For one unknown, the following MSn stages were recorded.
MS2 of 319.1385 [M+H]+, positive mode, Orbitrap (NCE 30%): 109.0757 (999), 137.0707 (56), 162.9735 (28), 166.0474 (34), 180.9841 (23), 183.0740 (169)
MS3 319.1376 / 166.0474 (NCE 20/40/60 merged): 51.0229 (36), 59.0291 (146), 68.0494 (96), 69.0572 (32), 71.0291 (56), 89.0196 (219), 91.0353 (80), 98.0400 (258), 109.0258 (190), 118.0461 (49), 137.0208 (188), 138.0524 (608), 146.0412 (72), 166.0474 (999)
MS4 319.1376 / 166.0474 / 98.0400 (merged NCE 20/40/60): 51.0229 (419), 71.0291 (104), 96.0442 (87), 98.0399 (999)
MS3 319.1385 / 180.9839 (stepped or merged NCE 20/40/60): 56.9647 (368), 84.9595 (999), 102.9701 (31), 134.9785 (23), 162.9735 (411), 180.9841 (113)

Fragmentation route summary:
C13H18F3N4O2+, minus C7H11N3O gives C6H7F3NO+
formula	C13H17F3N4O2
smiles	CC(C(=O)N1CC(C(N)=O)C(C(F)(F)F)C1)c1cnn(C)c1
